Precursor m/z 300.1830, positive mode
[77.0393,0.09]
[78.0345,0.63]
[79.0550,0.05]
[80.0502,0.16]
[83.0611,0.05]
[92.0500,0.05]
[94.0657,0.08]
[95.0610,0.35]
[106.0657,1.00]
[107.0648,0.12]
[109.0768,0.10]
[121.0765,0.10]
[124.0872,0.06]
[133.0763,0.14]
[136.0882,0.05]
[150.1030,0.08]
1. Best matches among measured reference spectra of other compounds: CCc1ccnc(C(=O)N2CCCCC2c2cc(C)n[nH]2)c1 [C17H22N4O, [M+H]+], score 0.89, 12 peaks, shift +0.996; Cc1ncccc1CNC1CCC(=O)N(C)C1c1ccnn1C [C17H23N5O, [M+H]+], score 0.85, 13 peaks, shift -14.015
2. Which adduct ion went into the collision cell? [M+H]+
3. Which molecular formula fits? C16H21N5O
4. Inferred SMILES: CC(c1ccccn1)N1CC(C(N)=O)C(c2cnn(C)c2)C1
5. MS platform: Bruker timsTOF Pro 2
6. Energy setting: 60 eV
